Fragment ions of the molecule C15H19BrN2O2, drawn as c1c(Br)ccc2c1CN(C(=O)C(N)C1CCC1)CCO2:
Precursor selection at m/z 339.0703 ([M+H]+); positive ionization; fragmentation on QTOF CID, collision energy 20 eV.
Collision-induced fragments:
strong (>30%): 84.081 228.002
medium (5-30%): 67.054 339.071
CCS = 171.9
